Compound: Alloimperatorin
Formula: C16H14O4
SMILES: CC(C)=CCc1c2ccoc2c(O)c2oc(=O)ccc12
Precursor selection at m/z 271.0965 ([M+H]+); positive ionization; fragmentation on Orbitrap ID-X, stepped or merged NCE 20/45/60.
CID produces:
mz,intensity,formula
271.0963,100,C16H15O4+
228.0417,10,
211.0753,5,C14H11O2+
201.0547,5,C12H9O3+
187.0384,6,C11H7O3+
183.0804,7,
69.0695,7,C5H9+
